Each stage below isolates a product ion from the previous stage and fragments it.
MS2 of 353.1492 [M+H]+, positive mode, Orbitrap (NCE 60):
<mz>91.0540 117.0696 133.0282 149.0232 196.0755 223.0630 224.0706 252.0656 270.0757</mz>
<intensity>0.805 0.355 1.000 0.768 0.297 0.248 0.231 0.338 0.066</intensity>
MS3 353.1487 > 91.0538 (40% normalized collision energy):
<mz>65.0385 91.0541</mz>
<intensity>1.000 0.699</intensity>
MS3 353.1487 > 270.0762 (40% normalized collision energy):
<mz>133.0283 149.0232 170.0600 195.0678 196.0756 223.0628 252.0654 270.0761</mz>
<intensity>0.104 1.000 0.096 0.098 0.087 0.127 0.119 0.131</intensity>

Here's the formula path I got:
C20H21N2O4+ -(C13H14N2O4)-> C7H7+
C20H21N2O4+ -(C5H9N)-> C15H12NO4+
1. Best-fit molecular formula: C20H20N2O4
2. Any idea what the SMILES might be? N1(C(=O)c2cccc(NC(=O)c3cccc(C(=O)O)c3)c2)CCCCC1
